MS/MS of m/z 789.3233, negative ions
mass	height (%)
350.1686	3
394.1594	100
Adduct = [2M-H]-
Formula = C19H23F2N3O4
Precursor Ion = C38H45F4N6O8-
Smiles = C1CCCC(N2CCN(C(=O)c3ccc(F)c(F)c3)CC2)C(=O)N1CC(=O)O
Instrument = Bruker timsTOF Pro 2
Collision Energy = 40 eV
Ccs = 262.2
